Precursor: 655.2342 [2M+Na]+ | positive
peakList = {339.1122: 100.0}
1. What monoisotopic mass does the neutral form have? 316.1223
2. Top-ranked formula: C17H17FN2O3
3. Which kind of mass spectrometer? Bruker timsTOF Pro 2
4. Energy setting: stepped 20/40/60 eV
5. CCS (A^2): 246.5
